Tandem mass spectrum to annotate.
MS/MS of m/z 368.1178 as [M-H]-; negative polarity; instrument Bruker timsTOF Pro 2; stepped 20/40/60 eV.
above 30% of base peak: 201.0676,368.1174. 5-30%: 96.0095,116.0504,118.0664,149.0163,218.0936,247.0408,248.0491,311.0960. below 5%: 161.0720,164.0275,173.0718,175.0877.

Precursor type [M-H]-; M(neutral) = 368.1178 + 1.0073 = 369.1251 Da.
formula_candidates=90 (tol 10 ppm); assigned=C20H20ClN3O2; error=+1.8 ppm; rdbe=12
Peak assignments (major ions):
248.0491 C13H11ClNO2-, loss of C7H8N2
218.0936 C11H12N3O2-, loss of C9H7Cl
201.0676 C11H9N2O2-, loss of C9H10ClN
118.0664 C8H8N-, loss of C12H11ClN2O2
116.0504 C8H6N-, loss of C12H13ClN2O2
The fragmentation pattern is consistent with CN1C(=O)CC(C(=O)NC2CC2c2ccccc2Cl)C1c1cccnc1, formula C20H20ClN3O2.
